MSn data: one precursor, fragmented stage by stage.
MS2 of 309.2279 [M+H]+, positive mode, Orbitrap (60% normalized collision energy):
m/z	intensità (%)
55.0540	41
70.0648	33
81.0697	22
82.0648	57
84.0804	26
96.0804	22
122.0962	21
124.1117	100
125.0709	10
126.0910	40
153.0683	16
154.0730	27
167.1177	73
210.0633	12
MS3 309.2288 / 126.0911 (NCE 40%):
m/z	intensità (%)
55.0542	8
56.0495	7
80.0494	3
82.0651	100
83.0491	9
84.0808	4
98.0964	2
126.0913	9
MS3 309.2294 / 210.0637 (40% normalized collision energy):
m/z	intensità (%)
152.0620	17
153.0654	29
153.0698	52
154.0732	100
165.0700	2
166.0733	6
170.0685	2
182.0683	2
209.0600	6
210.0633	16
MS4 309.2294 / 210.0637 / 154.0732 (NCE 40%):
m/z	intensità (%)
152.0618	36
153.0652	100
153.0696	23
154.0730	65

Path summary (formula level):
C16H29N4O2+, minus C9H17N3O gives C7H12NO+
Candidate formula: C16H28N4O2
In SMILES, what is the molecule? NC(=O)CC1CCN(C(=O)NC2CCN(C3CC3)CC2)CC1
